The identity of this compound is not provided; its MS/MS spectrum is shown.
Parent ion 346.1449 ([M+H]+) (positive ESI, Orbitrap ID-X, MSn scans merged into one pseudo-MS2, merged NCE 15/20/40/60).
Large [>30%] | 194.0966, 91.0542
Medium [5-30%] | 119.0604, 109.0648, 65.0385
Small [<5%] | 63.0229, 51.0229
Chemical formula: C22H19NO3. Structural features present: ester; methoxy; benzene ring. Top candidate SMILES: COC(=O)c1ccccc1OC(=Nc1ccc(C)cc1)c1ccccc1. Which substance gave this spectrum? methyl 2-[[(4-methylphenyl)imino](phenyl)methoxy]benzoate.
